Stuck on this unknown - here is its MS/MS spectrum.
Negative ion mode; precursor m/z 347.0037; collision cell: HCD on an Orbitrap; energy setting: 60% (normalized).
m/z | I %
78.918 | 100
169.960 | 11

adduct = [M-H]-
formula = C15H13BrN2O3
name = 1-(4-bromophenyl)-3-[(2-furylmethyl)amino]-2,5-pyrrolidinedione
smiles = O=C1CC(NCc2ccco2)C(=O)N1c1ccc(Br)cc1
